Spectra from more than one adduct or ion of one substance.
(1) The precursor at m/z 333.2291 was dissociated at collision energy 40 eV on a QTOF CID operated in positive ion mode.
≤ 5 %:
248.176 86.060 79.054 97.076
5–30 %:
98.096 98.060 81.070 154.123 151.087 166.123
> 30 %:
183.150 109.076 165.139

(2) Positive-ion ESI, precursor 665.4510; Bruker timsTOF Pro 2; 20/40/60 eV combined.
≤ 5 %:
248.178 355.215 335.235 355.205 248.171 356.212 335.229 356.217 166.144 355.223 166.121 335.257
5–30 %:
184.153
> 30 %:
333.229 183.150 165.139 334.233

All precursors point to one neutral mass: 332.2218 from 333.2291 as [M+H]+; 332.2219 from 665.4510 as [2M+H]+.
{"formula": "C18H28N4O2", "fragments": "from the [2M+H]+ precursor, 333.229 C18H29N4O2+; 248.178 C14H22N3O+; 183.150 C10H19N2O+; 165.139 C10H17N2+", "smiles": "Cc1c(CCC(=O)N2CCCCC2CN2CCCC2=O)cnn1C"}
